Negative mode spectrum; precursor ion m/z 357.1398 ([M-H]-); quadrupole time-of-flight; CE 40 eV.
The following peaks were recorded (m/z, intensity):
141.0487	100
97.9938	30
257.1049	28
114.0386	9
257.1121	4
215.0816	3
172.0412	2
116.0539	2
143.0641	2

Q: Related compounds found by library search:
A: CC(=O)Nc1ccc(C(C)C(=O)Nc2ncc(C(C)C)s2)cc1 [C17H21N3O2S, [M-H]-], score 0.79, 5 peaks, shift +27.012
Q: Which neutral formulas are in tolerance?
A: C18H22N4O2S (+2.0 ppm), C14H30O6S2 (-3.6 ppm), C15H20F2N4O4 (+5.1 ppm); 77 CHNOPSFCl formulas within 10 ppm
Q: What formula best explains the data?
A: C18H22N4O2S
Q: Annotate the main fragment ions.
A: 215.0816 C12H11N2O2-, 141.0487 C6H9N2S-, 114.0386 C5H8NS-, 97.9938 C3H2N2S-
Q: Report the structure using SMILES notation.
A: N1CCN(C(=O)Nc2ncc(CCC)s2)C(c2ccccc2)CC1=O
